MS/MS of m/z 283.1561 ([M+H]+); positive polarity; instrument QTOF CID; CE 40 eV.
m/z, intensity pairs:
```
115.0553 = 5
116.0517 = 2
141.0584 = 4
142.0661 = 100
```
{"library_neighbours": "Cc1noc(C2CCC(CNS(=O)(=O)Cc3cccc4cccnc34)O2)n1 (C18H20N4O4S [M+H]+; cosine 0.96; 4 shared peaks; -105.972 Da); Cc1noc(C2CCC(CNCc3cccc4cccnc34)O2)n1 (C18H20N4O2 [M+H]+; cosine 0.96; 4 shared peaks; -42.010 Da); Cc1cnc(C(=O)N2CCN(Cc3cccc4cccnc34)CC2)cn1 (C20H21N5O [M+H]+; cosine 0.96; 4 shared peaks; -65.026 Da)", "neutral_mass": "282.1481", "formula": "C16H18N4O", "smiles": "CCCCc1nnc(NCc2cccc3cccnc23)o1"}
